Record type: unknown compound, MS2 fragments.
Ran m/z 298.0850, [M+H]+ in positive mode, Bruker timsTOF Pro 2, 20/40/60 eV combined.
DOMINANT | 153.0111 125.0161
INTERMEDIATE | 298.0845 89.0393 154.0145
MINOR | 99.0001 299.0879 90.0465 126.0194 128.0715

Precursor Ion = C14H17ClNO4+
Formula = C14H16ClNO4
Smiles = Cc1cccc(C(=O)N2CCC(O)(C(=O)O)CC2)c1Cl
Name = 1-(2-chloro-3-methylbenzoyl)-4-hydroxypiperidine-4-carboxylic acid
